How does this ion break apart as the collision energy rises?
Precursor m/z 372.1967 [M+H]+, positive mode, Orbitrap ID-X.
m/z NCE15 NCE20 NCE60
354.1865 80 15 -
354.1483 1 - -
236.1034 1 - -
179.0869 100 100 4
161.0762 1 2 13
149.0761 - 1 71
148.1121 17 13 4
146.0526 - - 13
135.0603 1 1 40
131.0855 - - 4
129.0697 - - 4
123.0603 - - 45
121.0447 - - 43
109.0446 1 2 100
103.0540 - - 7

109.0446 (C7H6F+) becomes the base peak at high energy, while 179.0869 (C11H12FO+) holds that role at low energy.
fragments	354.1865 C22H25FNO2+, 179.0869 C11H12FO+, 161.0762 C11H10F+, 149.0761 C10H10F+, 148.1121 C10H14N+, 146.0526 C10H7F+, 135.0603 C9H8F+, 123.0603 C8H8F+
formula	C22H26FNO3
smiles	N(CC(O)c1cc(C)cc(C)c1)C(=O)C1(c2ccc(F)cc2)CCOCC1
